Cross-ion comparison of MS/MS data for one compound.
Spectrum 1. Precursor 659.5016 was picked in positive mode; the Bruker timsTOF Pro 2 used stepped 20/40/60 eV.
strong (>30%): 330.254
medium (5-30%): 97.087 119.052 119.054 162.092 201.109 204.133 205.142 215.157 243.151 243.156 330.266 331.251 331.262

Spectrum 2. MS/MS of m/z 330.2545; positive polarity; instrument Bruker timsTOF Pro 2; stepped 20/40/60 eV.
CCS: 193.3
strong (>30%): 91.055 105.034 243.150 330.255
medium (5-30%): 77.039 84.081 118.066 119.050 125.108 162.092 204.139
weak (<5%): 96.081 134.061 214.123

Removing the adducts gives 329.2472 from 659.5016 as [2M+H]+; 329.2472 from 330.2545 as [M+H]+.
- Identify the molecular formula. C20H31N3O
- Propose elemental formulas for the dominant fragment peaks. from the [2M+H]+ precursor, 330.254 C20H32N3O+, 243.151 C15H19N2O+, 162.092 C10H12NO+, 97.087 C6H11N+
- Annotation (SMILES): CCCN(CC)Cc1ccc(C(=O)N2CCCC3CNCC32)cc1
